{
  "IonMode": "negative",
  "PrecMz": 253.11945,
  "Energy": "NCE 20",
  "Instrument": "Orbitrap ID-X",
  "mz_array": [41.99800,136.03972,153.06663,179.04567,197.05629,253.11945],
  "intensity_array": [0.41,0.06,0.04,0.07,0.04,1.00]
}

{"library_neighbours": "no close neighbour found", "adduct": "[M-H]-", "candidate_formulas": "C12H18N2O4 (+0.3 ppm), C10H20F2N2OS (+1.1 ppm), C12H24ClFS (-1.6 ppm), C7H19ClN6O2 (+3.6 ppm), C13H14N6 (-5.0 ppm); 6 CHNOPSFCl formulas within 5 ppm", "formula": "C12H18N2O4", "neutral_losses": "C4H8 (butene) to 197.05629; C5H8O2 (a Boc group, as isobutene + CO2) to 153.06663", "rdbe": "5", "smiles": "CC(C)(C)OC(=O)N1CC2(CC(=O)CC(=O)N2)C1"}
